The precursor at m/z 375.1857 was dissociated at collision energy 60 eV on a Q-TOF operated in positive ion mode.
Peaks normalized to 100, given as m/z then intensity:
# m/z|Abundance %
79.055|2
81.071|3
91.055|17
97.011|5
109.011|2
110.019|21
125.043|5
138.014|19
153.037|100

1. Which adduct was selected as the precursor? [M+H]+
2. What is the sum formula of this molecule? C19H26N4O2S
3. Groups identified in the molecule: amide; aniline nitrogen; thiophene; pyrimidine
4. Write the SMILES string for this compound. CCOc1ccnc(N2CCCN(C(=O)c3cc(C)c(CC)s3)CC2)n1
